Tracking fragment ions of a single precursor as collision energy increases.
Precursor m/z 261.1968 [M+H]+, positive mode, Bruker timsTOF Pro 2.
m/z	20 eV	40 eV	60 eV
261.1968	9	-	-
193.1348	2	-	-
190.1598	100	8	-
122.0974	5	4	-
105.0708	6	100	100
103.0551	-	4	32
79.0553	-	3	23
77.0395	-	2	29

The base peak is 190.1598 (C13H20N+) when the collision energy is low and 105.0708 (C8H9+) when it is high.
FRAGMENTS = 190.1598 C13H20N+, 105.0708 C8H9+, 103.0551 C8H7+, 79.0553 C6H7+, 77.0395 C6H5+
FORMULA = C16H24N2O
SMILES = CC(N)C(=O)N(CCc1ccccc1)C1CCCC1
